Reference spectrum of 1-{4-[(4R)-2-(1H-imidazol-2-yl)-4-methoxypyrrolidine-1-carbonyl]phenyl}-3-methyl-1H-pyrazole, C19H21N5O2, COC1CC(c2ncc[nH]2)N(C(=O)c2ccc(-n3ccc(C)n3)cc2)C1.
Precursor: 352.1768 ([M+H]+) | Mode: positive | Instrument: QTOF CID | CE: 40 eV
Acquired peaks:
+++ [>30%] | 185.0715 [C11H9N2O+]
++ [5-30%] | 119.0607 [C7H7N2+], 157.0763 [C10H9N2+]
+ [<5%] | 116.0497 [C8H6N+]
